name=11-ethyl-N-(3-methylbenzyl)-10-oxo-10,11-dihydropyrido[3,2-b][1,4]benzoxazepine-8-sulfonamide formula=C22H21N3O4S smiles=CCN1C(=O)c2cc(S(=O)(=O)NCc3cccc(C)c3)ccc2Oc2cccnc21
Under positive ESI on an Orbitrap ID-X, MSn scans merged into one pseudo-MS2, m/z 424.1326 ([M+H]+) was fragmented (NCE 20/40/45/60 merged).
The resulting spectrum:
strong (>30%): 105.070 424.132
medium (5-30%): 51.023 77.038 79.054 95.049 103.054 211.050 212.058 239.082 276.020
weak (<5%): 213.066
